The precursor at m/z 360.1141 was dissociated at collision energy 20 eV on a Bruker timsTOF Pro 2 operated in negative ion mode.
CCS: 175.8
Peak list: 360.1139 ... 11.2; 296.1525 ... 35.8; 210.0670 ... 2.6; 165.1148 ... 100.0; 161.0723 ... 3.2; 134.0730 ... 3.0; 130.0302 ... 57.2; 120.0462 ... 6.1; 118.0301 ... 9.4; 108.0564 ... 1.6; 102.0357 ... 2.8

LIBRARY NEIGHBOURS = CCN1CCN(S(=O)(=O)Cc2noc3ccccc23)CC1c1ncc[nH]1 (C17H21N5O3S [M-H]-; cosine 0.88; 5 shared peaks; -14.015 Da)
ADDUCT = [M-H]-
CANDIDATE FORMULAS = C16H19N5O3S (+1.4 ppm), C12H24FNO8S (+2.0 ppm), C13H26ClF2N3S2 (-3.0 ppm), C15H24ClN3O3S (-3.6 ppm), C13H18ClF2N7O (-4.3 ppm); 88 CHNOPSFCl formulas within 10 ppm
FORMULA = C16H19N5O3S
SMILES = CN1CCN(S(=O)(=O)Cc2noc3ccccc23)CC1c1ncc[nH]1
NAME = 3-({[3-(1H-imidazol-2-yl)-4-methylpiperazin-1-yl]sulfonyl}methyl)-1,2-benzoxazole
